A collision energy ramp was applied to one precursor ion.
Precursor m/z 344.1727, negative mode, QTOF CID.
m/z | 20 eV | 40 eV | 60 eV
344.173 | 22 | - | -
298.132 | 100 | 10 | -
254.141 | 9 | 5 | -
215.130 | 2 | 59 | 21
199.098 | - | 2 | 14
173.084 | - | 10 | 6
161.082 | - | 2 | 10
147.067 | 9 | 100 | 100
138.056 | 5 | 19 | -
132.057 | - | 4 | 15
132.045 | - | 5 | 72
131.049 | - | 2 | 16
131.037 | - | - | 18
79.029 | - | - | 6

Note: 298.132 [C15H16N5O2-] is the top peak at low CE, replaced by 147.067 [C7H7N4-] once the energy is high.
Q: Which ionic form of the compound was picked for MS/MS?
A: [M-H]-
Q: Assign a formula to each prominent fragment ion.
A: 298.132 C15H16N5O2-; 215.130 C12H15N4-; 199.098 C11H11N4-; 173.084 C9H9N4-; 161.082 C8H9N4-; 147.067 C7H7N4-; 138.056 C7H8NO2-; 132.057 C7H6N3-
Q: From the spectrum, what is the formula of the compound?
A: C17H23N5O3
Q: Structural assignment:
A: CCOC(=O)CNC(=O)C1CCN(c2ccnc3c2cnn3C)CC1
Q: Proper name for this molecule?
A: ethyl 2-[(1-{1-methyl-1H-pyrazolo[3,4-b]pyridin-4-yl}piperidin-4-yl)formamido]acetate
